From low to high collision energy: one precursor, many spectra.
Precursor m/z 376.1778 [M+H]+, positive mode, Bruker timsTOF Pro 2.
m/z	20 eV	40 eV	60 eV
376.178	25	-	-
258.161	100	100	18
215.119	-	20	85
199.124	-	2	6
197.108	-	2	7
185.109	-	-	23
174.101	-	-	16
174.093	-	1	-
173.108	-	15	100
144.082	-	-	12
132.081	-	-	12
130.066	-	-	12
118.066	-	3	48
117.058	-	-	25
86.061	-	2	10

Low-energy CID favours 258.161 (C15H20N3O+), whereas high-energy CID favours 173.108 (C11H13N2+).
- Molecular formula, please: C21H21N5O2
- Annotated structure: c1(C)nn(-c2ccccc2)c(C)c1C1COCCN1C(=O)c1ccc(C#N)[nH]1
- Compound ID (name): 5-[3-(3,5-dimethyl-1-phenyl-1H-pyrazol-4-yl)morpholine-4-carbonyl]-1H-pyrrole-2-carbonitrile
